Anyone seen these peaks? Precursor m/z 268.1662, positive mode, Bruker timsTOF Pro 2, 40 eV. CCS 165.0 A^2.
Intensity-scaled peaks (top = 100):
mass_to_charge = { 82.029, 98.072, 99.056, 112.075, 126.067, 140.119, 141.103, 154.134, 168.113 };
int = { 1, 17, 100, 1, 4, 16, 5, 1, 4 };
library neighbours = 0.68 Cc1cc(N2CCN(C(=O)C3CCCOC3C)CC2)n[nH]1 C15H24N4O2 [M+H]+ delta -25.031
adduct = [M+H]+
candidate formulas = C10H22FN3O4 (-1.9 ppm), C13H21N3O3 (+2.4 ppm), C12H26ClNO3 (-4.5 ppm), C8H22ClN7O (+5.6 ppm); 10 CHNOPSFCl formulas within 10 ppm
formula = C13H21N3O3
fragments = 141.103 C7H13N2O+; 140.119 C7H14N3+; 99.056 C4H7N2O+
smiles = CC(C)N1CCC(n2nc(C(C)(C)C)oc2=O)C1=O
